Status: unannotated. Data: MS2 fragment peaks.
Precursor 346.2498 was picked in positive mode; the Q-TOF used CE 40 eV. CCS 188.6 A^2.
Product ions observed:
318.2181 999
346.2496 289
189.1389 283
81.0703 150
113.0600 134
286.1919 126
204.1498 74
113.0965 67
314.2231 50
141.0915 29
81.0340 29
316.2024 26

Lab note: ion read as [M+H]+, so M = 346.2498 - 1.0073 = 345.2425 Da.
10 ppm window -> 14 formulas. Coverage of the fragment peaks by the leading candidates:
C13H31N9S +0.6 ppm, 60%
C20H31N3O2 +2.6 ppm, 100%
C10H29F2N9O2 +3.8 ppm, 61%
Highest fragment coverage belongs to C20H31N3O2, which deviates by +2.6 ppm and has RDBE 7.
Fragment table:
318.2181 C18H28N3O2+, loss of ethylene (C2H4)
286.1919 C17H24N3O+, loss of C3H8O
189.1389 C12H17N2+, loss of C8H15NO2
113.0600 C6H9O2+, loss of C14H23N3
81.0703 C6H9+, loss of C14H23N3O2
Putative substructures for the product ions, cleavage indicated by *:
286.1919 *C1(C(=O)NCc2ccnc(N3CCCCCC3)c2)CCC1
189.1389 *Cc1ccnc(N2CCCCCC2)c1
81.0703 *CCC1(*)CCC1
The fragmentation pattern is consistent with COCCC1(C(=O)NCc2ccnc(N3CCCCCC3)c2)CCC1, formula C20H31N3O2.
